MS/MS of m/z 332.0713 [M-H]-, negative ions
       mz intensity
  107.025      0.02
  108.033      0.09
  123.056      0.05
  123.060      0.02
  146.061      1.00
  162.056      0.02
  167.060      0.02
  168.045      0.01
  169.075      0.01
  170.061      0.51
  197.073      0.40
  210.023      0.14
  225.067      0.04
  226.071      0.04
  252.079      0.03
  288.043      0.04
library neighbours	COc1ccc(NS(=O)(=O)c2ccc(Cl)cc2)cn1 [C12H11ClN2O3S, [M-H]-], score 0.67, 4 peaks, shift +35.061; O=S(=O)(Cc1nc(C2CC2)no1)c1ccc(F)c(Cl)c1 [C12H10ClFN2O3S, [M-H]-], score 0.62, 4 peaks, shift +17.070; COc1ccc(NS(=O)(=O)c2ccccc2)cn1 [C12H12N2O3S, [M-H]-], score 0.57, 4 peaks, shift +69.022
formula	C15H15N3O4S
precursor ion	C15H14N3O4S-
fragments	288.043 C13H10N3O3S-; 210.023 C9H8NO3S-; 146.061 C9H8NO-; 123.056 C6H7N2O-; 108.033 C5H4N2O-
smiles	S(=O)(=O)(Nc1cncc(OC)c1)c1ccc2c(c1)CCC(=O)N2
instrument	Bruker timsTOF Pro 2
collision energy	60 eV
ccs	178.0
